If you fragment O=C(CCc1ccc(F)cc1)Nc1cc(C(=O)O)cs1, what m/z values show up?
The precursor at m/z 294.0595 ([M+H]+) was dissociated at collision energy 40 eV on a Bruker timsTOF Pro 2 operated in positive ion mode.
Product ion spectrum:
67.042 201
89.040 52
98.006 113 <C4H4NS+>
98.990 82 <C4H3OS+>
100.022 233
103.055 569
109.046 1000 <C7H6F+>
123.061 441 <C8H8F+>
126.001 285 <C5H4NOS+>
144.011 304 <C5H6NO2S+>
Collision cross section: 233.1
